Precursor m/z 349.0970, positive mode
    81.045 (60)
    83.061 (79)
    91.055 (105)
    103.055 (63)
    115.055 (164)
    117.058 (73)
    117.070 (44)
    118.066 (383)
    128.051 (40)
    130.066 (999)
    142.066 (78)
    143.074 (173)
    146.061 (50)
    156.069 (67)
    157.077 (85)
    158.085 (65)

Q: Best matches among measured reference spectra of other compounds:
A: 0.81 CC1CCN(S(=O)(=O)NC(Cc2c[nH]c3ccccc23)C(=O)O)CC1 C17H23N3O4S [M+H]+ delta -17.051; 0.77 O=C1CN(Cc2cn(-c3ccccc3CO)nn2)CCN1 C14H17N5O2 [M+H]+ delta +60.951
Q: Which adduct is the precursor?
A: [M+H]+
Q: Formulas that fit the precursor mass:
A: C15H16N4O4S (+1.4 ppm), C17H17ClF4O (-2.0 ppm), C15H16F4N2OS (-6.4 ppm), C13H15F3N4O2S (+8.5 ppm), C12H17ClF4N2O3 (+9.6 ppm); 107 CHNOPSFCl formulas within 10 ppm
Q: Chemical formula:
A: C15H16N4O4S
Q: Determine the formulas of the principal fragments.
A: 143.074 C10H9N+, 130.066 C9H8N+, 118.066 C8H8N+
Q: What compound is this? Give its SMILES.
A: Cn1nccc1S(=O)(=O)NC(Cc1c[nH]c2ccccc12)C(=O)O
Q: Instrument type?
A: Bruker timsTOF Pro 2
Q: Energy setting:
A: 60 eV
Q: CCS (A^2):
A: 172.7
